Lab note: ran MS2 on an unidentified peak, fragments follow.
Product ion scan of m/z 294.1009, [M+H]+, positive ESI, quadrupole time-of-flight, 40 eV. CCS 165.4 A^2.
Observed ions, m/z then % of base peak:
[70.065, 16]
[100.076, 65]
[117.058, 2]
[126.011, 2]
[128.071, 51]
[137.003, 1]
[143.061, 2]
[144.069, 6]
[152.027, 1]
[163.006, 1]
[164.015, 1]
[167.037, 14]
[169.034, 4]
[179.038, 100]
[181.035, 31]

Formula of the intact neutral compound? C14H16ClN3O2. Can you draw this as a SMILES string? Cn1c(CN2CCCC2C(=O)O)nc2cc(Cl)ccc21.
